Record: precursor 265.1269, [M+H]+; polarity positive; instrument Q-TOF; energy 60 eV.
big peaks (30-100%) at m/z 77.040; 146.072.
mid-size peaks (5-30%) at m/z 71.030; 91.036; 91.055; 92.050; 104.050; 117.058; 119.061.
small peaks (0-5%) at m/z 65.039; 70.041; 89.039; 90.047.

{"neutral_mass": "264.1187", "precursor_ion": "C13H15F2N4+", "fragments": "146.072 C8H8N3+, 91.036 C4H5F2+, 77.040 C6H5+, 71.030 C4H4F+, 70.041 C2H4N3+", "diagnostic_ions": "77.040 = phenyl", "formula": "C13H14F2N4", "rdbe": "8", "groups": "secondary amine; benzene ring", "smiles": "FC1(F)CC1CNCc1nncn1-c1ccccc1"}
